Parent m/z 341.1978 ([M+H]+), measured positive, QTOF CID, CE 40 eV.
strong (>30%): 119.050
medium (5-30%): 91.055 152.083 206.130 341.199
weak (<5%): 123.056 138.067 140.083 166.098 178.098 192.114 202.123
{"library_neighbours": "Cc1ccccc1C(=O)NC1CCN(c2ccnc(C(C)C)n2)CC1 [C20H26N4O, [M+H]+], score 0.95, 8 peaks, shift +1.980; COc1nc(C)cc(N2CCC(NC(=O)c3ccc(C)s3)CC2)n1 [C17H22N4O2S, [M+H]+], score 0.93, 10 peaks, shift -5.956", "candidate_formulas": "C10H26FN8O2P (+1.4 ppm), C19H24N4O2 (+1.8 ppm), C13H26F2N4O4 (-5.0 ppm), C15H20N10 (+9.7 ppm); 37 CHNOPSFCl formulas within 10 ppm", "formula": "C19H24N4O2", "precursor_ion": "C19H25N4O2+", "smiles": "COc1nc(C)cc(N2CCC(NC(=O)c3ccccc3C)CC2)n1"}
